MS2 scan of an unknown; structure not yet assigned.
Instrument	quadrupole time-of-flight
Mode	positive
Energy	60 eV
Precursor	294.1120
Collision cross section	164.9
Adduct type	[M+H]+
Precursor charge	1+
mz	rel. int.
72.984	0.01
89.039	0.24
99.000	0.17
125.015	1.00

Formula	C13H16ClN5O
Smiles	Clc1ccc(Cn2nnnc2N2CCCOCC2)cc1
Name	4-{1-[(4-chlorophenyl)methyl]-1H-1,2,3,4-tetrazol-5-yl}-1,4-oxazepane
